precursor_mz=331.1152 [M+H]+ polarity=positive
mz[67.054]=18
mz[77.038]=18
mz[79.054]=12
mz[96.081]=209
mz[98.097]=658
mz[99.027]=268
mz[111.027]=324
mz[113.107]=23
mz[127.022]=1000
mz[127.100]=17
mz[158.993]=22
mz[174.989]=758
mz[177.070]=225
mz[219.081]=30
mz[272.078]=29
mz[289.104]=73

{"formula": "C14H22N2O3S2", "fragments": "289.104 C12H21N2O2S2+; 219.081 C8H15N2O3S+; 174.989 C6H7O2S2+; 111.027 C6H7S+; 99.027 C5H7S+; 98.097 C6H12N+; 96.081 C6H10N+", "smiles": "CC(=O)N1CCC(CNS(=O)(=O)c2cc(C)c(C)s2)CC1", "instrument": "Bruker timsTOF Pro 2", "collision_energy": "40 eV", "ccs": "175.3"}
